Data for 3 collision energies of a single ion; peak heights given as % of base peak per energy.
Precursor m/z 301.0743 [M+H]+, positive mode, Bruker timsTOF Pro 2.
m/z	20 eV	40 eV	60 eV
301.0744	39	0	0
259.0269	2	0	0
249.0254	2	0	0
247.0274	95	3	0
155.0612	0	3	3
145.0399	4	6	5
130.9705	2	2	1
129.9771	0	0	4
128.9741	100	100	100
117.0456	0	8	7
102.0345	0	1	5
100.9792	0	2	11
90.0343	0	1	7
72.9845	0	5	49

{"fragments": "247.0274 C12H8ClN2O2+, 128.9741 C5H2ClO2+, 100.9792 C4H2ClO+, 72.9845 C3H2Cl+", "formula": "C16H13ClN2O2", "smiles": "N#Cc1cccc(N(C(=O)c2ccc(Cl)o2)C2CCC2)c1"}
